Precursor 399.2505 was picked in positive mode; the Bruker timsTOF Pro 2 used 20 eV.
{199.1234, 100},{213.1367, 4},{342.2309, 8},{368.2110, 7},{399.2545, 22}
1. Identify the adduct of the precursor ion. [M+H]+
2. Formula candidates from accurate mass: C18H39O7P (-0.3 ppm), C21H30N6O2 (+0.5 ppm), C14H35N6O5P (+6.4 ppm), C22H35FO5 (-9.1 ppm); 54 CHNOPSFCl formulas within 10 ppm
3. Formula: C21H30N6O2
4. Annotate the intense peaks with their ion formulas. 368.2110 C20H26N5O2+, 342.2309 C19H28N5O+, 199.1234 C13H15N2+
5. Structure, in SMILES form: Cc1c(CNC(=O)CN2CCC(NC(=O)NC)C2)c(C)nn1Cc1ccccc1
6. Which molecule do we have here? N-[(1-benzyl-3,5-dimethyl-1H-pyrazol-4-yl)methyl]-2-{3-[(methylcarbamoyl)amino]pyrrolidin-1-yl}acetamide
